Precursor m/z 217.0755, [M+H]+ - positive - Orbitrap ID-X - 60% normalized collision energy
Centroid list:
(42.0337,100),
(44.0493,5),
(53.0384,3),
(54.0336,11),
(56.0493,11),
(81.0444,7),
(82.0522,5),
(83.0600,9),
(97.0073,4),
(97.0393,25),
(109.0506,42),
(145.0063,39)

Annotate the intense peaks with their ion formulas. 145.0063 C4H5N2O2S+; 83.0600 C4H7N2+; 56.0493 C3H6N+; 54.0336 C3H4N+; 42.0337 C2H4N+. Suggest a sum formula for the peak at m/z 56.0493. C3H6N+. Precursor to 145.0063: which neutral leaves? C3H8N2. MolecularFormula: C7H12N4O2S. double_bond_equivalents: 4. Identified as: 1-[(1-methyl-1H-pyrazol-4-yl)sulfonyl]azetidin-3-amine. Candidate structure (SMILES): Cn1cc(S(=O)(=O)N2CC(N)C2)cn1.
